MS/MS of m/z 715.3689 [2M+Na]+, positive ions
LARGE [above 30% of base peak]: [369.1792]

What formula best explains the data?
C19H26N2O4
Which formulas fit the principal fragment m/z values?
369.1792 C19H26N2NaO4+
MS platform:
Bruker timsTOF Pro 2
Collision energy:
40 eV
CCS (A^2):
260.0
